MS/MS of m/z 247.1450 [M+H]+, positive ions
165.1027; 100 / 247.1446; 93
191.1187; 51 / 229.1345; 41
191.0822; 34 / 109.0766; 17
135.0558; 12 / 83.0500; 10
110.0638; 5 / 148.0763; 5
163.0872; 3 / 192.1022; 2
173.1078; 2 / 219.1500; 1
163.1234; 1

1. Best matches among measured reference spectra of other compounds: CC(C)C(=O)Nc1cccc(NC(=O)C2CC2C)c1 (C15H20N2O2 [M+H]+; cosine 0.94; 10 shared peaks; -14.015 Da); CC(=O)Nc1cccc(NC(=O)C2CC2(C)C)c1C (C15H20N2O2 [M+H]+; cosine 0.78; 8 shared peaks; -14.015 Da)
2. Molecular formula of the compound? C14H18N2O2
3. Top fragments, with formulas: 229.1345 C14H17N2O+; 191.1187 C11H15N2O+; 191.0822 C10H11N2O2+; 165.1027 C9H13N2O+; 109.0766 C6H9N2+
4. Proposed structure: CCC(=O)Nc1cccc(NC(=O)C2CC2C)c1
5. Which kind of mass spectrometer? Bruker timsTOF Pro 2
6. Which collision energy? 20 eV
7. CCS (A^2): 159.9
